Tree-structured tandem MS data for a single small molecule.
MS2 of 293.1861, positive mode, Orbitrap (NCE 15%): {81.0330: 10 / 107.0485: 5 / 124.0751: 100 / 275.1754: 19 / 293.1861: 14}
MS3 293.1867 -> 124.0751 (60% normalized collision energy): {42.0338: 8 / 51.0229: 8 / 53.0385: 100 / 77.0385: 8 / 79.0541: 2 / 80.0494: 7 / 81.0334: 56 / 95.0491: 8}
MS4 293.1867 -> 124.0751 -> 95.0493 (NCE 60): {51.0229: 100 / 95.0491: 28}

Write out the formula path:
C16H25N2O3+ -(C9H15NO2)-> C7H10NO+ -(CH3N)-> C6H7O+
ADDUCT: [M+H]+
FORMULA: C16H24N2O3
SMILES: O=C(NCCC1CCCCC1O)NC1CC1c1ccco1
NAME: 3-[(1RS&,2RS&)-2-(furan-2-yl)cyclopropyl]-1-{2-[(1RS,2RS)-2-hydroxycyclohexyl]ethyl}urea
